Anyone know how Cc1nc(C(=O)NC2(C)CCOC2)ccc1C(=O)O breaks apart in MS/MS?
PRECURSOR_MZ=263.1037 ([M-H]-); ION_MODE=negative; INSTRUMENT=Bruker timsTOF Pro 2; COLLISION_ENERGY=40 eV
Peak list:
72.046 3
90.035 4
92.051 100
117.046 14
135.057 12
159.093 2
189.102 8
219.114 21
CCS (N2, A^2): 170.1
